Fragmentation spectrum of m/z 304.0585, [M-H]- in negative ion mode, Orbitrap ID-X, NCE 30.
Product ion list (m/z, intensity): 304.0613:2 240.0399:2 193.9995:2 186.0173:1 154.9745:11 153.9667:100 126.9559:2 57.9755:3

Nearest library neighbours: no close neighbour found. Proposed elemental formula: C14H15N3OS2. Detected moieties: methoxy, thioether, pyridine, thiophene, imidazole. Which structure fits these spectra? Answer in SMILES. [nH]1c(SCc2ncc(C)c(OC)c2C)nc2sccc12.
